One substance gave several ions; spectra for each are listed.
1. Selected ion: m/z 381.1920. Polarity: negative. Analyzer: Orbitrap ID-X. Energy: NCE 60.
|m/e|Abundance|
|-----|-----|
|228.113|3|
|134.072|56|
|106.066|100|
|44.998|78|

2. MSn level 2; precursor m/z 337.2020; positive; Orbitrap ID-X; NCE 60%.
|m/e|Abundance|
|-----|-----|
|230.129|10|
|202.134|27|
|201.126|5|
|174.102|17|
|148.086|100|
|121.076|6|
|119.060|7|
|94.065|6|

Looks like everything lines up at 336.1938 from 381.1920 as [M+HCOO]-, 336.1947 from 337.2020 as [M+H]+ neutral.
FORMULA: C20H24N4O
FRAGMENTS: from the [M+HCOO]- precursor, 228.113 C13H14N3O-; 134.072 C7H8N3-; 106.066 C7H8N-
SMILES: Cc1cccc(NC(=O)C2CCN(c3ccc(C4CC4)nn3)CC2)c1
NAME: 1-(6-cyclopropylpyridazin-3-yl)-N-(3-methylphenyl)piperidine-4-carboxamide
